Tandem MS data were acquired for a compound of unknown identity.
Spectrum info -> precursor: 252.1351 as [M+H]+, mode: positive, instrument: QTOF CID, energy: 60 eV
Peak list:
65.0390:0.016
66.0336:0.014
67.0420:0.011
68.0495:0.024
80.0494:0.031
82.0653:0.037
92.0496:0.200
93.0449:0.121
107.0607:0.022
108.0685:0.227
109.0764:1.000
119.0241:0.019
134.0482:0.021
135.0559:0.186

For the [M+H]+ case the neutral comes to 252.1351 - 1.0073 = 251.1278 Da.
Mass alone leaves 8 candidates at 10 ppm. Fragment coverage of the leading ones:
C10H22NO4P -3.3 ppm, 85%
C12H17N3O3 +3.3 ppm, 100%
C10H14FN7 -6.6 ppm, 100%
C12H17N3O3 and C10H14FN7 tie on the fragments. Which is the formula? C12H17N3O3 (+3.3 ppm, RDBE 6).
Sub-formulas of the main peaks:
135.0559 C7H7N2O+, loss of C5H11NO2
109.0764 C6H9N2+, loss of C6H9NO3
108.0685 C6H8N2+, loss of C6H10NO3
93.0449 C5H5N2+, loss of C7H13NO3
92.0496 C6H6N+, loss of C6H12N2O3
82.0653 C5H8N+, loss of C7H10N2O3
80.0494 C5H6N+, loss of C7H12N2O3
Pieces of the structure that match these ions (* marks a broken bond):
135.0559 *C(=O)Nc1ccnc(C)c1
109.0764 *Nc1ccnc(C)c1
108.0685 *Nc1ccnc(C)c1
93.0449 *Nc1ccnc(*)c1
Hence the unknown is Cc1cc(NC(=O)NC2(CO)CCOC2)ccn1, corresponding to C12H17N3O3.
